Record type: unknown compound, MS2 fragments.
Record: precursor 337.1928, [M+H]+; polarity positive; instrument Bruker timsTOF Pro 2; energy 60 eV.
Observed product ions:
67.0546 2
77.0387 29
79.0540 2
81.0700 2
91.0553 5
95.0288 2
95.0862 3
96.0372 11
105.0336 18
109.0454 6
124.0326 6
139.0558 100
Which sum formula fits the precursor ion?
C18H26FN2O3+
What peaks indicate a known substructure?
109.0454 = fluorobenzyl, 77.0387 = phenyl
What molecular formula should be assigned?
C18H25FN2O3
Structural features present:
methoxy, urea, benzene ring, pyrrolidine, aryl fluoride
In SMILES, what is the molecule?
COc1ccc(CNC(=O)N2CCC(C3CCOCC3)C2)cc1F
